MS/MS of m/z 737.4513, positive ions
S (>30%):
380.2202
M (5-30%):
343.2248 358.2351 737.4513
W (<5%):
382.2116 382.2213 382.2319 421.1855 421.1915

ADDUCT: [2M+Na]+
FORMULA: C22H31NO3
PRECURSOR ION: C44H62N2NaO6+
RDBE: 8
INSTRUMENT: Bruker timsTOF Pro 2
COLLISION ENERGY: 20 eV
CCS: 273.5
